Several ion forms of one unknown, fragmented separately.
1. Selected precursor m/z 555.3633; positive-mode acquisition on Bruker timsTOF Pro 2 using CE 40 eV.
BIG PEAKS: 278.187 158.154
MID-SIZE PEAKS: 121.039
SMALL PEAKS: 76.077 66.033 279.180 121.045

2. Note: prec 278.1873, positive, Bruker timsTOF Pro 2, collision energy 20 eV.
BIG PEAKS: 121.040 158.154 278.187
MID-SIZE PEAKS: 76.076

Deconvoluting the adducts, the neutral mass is 277.1780 from 555.3633 as [2M+H]+, 277.1800 from 278.1873 as [M+H]+.
{"formula": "C15H23N3O2", "fragments": "from the [2M+H]+ precursor, 278.187 C15H24N3O2+; 158.154 C9H20NO+; 121.039 C6H5N2O+; 76.077 C3H10NO+", "smiles": "C1CC(C)C(N(CCOC)C(=O)Nc2cccnc2)C1", "name": "3-(2-methoxyethyl)-3-(2-methylcyclopentyl)-1-(pyridin-3-yl)urea"}
